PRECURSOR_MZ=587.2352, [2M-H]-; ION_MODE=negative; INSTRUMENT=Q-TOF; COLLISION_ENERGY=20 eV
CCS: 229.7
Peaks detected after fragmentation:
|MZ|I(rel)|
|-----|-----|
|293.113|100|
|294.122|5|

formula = C14H18N2O5
fragments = 293.113 C14H17N2O5-
rdbe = 7
